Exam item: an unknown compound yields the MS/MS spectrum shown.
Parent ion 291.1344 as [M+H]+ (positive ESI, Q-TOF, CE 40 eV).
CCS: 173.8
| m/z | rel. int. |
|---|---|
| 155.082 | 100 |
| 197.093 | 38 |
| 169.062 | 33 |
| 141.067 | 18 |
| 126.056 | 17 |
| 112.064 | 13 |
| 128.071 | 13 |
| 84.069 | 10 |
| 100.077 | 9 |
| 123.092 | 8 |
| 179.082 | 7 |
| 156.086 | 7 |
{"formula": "C15H18N2O4", "smiles": "O=C1OCCC1N1CCN(C(=O)Oc2ccccc2)CC1"}
